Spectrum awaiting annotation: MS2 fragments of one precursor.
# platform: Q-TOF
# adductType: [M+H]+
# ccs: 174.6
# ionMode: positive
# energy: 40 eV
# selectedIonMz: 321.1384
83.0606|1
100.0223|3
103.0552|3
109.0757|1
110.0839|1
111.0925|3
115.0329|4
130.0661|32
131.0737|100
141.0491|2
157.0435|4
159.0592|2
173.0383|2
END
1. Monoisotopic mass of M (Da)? 320.1307
2. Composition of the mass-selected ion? C15H21N4O2S+
3. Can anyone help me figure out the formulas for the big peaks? 157.0435 C6H9N2OS+, 131.0737 C9H9N+, 130.0661 C9H8N+, 115.0329 C4H7N2S+, 111.0925 C6H11N2+, 103.0552 C8H7+
4. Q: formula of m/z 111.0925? C6H11N2+
5. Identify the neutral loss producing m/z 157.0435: C9H12N2O
6. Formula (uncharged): C15H20N4O2S
7. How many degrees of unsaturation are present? 8
8. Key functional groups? primary amine; sulfonamide; benzene ring; imidazole
9. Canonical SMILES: CCn1cc(S(=O)(=O)NC2Cc3ccccc3C2N)nc1C
